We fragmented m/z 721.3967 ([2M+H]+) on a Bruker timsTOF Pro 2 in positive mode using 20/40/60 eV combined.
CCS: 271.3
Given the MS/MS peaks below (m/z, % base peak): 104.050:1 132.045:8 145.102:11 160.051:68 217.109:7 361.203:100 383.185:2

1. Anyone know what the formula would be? C22H24N4O
2. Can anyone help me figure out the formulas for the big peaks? 361.203 C22H25N4O+, 217.109 C11H13N4O+, 160.051 C8H6N3O+, 145.102 C11H13+
3. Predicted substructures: amide, benzene ring
4. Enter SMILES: C1(N(C(=O)c2ccc3c(c2)nnn3C)C2CC2)CC(c2ccccc2C)C1
